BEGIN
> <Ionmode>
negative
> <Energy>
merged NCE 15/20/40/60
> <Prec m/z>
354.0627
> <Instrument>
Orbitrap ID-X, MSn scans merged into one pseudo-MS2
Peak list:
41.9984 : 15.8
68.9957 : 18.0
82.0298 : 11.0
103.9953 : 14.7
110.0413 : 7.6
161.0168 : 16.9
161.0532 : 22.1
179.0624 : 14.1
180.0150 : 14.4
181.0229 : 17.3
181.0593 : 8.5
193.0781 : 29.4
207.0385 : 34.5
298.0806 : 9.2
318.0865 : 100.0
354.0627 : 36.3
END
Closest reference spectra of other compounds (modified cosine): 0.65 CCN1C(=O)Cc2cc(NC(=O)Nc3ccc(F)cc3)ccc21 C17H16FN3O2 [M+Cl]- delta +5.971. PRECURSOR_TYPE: [M+Cl]-. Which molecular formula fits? C13H13F4N3O2. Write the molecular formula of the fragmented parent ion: C13H13ClF4N3O2-. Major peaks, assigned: 318.0865 C13H12F4N3O2-, 207.0385 C7H6F3N2O2-, 193.0781 C10H10FN2O-, 181.0229 C5H4F3N2O2-, 161.0532 C6H7F2N2O-, 161.0168 C5H3F2N2O2-, 68.9957 CF3-, 41.9984 CNO-. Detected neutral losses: ClH (hydrogen chloride) to 318.0865. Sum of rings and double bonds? 7. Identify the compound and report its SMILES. O=C(CN1CCN(c2ccc(F)cc2)C1=O)NCC(F)(F)F.
